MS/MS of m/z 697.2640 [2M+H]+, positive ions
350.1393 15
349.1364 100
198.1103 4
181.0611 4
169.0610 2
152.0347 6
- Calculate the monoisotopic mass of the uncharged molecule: 348.1285
- What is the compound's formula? C18H18F2N2O3
- Structural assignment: C1CC(Cc2cc(F)ccc2F)N(C(=O)c2c[nH]c(=O)cc2OC)C1
- Identify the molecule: 5-{2-[(2,5-difluorophenyl)methyl]pyrrolidine-1-carbonyl}-4-methoxy-1,2-dihydropyridin-2-one
- Instrument: Bruker timsTOF Pro 2
- CE: 20/40/60 eV combined
- CCS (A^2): 250.1
